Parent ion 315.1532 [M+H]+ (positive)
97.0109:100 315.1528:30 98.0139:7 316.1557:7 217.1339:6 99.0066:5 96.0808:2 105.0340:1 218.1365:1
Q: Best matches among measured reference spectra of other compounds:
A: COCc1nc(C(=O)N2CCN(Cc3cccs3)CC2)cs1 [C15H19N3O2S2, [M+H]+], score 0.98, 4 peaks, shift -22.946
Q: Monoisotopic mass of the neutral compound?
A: 314.1453
Q: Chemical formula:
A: C18H22N2OS
Q: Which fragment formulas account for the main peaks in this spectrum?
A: 217.1339 C13H17N2O+; 97.0109 C5H5S+
Q: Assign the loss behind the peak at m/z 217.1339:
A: C5H6S
Q: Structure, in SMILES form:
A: O=C(NCC1CCN(Cc2cccs2)CC1)c1ccccc1
Q: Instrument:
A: Bruker timsTOF Pro 2
Q: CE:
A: 20/40/60 eV combined
Q: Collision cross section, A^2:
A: 173.6
